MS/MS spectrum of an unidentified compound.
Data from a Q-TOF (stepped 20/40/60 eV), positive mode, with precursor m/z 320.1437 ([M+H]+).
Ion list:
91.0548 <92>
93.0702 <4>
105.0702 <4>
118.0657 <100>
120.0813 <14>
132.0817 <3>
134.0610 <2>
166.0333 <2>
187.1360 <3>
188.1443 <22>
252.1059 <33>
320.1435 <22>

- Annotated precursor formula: C16H22N3O2S+
- Molecular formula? C16H21N3O2S
- Calculate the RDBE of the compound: 8
- Groups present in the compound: sulfonamide, benzene ring, pyrazole
- Structure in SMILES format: CC1(CS(=O)(=O)NCc2ccc(Cn3cccn3)cc2)CC1
